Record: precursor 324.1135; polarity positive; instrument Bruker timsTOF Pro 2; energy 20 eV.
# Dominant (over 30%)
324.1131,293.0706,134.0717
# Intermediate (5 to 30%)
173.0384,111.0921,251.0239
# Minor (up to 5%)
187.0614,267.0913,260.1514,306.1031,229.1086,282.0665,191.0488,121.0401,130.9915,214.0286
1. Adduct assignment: [M+H]+
2. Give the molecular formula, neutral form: C13H17N5O3S
3. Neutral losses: CH5N (methylamine) to 293.0706
4. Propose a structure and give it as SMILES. CNC(=O)c1cccnc1NS(=O)(=O)c1cn(C(C)C)cn1
5. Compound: N-methyl-2-[1-(propan-2-yl)-1H-imidazole-4-sulfonamido]pyridine-3-carboxamide
